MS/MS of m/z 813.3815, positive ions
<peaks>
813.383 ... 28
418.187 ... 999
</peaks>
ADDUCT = [2M+Na]+
NEUTRAL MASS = 395.1957
FORMULA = C21H25N5O3
PRECURSOR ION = C42H50N10NaO6+
INSTRUMENT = Bruker timsTOF Pro 2
COLLISION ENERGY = stepped 20/40/60 eV
CCS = 271.9
